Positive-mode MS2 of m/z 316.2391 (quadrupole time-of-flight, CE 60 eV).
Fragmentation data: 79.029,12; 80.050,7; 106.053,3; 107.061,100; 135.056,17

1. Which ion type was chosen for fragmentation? [M+H]+
2. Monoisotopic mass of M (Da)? 315.2311
3. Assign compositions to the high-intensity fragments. 135.056 C7H7N2O+; 107.061 C6H7N2+; 106.053 C6H6N2+; 80.050 C5H6N+; 79.029 C4H3N2+
4. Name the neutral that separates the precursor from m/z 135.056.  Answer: C12H23N
5. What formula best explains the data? C19H29N3O
6. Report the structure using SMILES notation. C(CC1CCCN1C(=O)CCc1cnccn1)C1CCCCC1
